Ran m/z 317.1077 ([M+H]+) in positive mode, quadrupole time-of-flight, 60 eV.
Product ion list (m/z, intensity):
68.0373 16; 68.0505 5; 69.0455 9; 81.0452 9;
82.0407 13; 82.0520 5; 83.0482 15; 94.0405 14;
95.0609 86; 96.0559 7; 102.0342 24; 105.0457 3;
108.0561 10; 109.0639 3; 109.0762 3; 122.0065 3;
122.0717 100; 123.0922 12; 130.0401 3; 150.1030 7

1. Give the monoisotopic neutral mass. 316.0994
2. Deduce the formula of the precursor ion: C15H17N4O2S+
3. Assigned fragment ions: 122.0717 C6H8N3+; 108.0561 C5H6N3+; 102.0342 C7H4N+; 96.0559 C4H6N3+; 94.0405 C4H4N3+; 82.0407 C3H4N3+; 69.0455 C3H5N2+; 68.0373 C3H4N2+
4. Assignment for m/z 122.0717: C6H8N3+
5. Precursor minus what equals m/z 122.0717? C9H9NO2S
6. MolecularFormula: C15H16N4O2S
7. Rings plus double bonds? 10
8. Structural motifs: aniline nitrogen, nitrile, sulfonamide, benzene ring, pyrazole
9. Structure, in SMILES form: N#Cc1cccc(S(=O)(=O)N(c2cn[nH]c2)C2CCCC2)c1
